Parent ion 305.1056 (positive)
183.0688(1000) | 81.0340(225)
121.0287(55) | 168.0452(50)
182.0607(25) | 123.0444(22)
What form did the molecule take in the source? [M+H]+
Give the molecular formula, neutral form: C16H17ClN2O2
Interpreted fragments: 183.0688 C9H12ClN2+, 168.0452 C11H6NO+, 121.0287 C7H5O2+, 81.0340 C5H5O+
Fragment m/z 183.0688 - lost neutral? C7H6O2
functional_groups: amide, aniline nitrogen, benzene ring, furan, aryl chloride
Propose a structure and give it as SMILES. CN1CCN(C(=O)CCc2ccco2)c2cc(Cl)ccc21
Instrument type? Bruker timsTOF Pro 2
Collision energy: 20 eV
CCS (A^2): 169.0
